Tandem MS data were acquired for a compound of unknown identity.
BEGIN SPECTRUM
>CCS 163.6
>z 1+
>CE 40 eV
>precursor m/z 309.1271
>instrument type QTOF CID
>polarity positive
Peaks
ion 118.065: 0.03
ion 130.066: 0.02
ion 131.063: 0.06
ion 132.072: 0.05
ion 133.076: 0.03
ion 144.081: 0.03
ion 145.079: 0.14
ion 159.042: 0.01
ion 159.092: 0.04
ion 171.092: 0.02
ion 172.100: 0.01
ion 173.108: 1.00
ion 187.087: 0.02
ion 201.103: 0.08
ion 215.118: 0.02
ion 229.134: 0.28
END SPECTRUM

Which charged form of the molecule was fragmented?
[M+H]+
Identify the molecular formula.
C15H20N2O3S
Any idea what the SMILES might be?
CC(C(=O)N1CCN(C2CC2)c2ccccc21)S(C)(=O)=O
